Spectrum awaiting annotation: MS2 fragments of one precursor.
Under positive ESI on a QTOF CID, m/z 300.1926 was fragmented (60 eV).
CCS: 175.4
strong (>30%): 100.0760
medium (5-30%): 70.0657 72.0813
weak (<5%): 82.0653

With [M+H]+ as the ion type, we get M = 300.1926 - 1.0073 = 299.1853.
Mass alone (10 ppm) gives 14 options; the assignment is C14H25N3O4, error +2.7 ppm, RDBE 4.
Fragment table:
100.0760 C5H10NO+, loss of C9H16N2O3; methylene-morpholinium
72.0813 C4H10N+, loss of C10H16N2O4
70.0657 C4H8N+, loss of C10H18N2O4
Substructure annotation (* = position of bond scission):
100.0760 *CN1CCOCC1
Hence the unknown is CCC(C(=O)O)N1CCN(C(=O)CN2CCOCC2)CC1, corresponding to C14H25N3O4.
